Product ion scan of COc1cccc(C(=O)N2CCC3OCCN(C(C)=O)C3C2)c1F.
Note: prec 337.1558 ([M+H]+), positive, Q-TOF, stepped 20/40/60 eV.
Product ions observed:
- strong (30-100%): 153.036 / 295.146 / 337.157
- medium (5-30%): 77.039 / 95.030 / 110.017 / 125.041
- weak (0-5%): 126.092 / 167.119
Ion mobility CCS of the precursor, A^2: 173.5
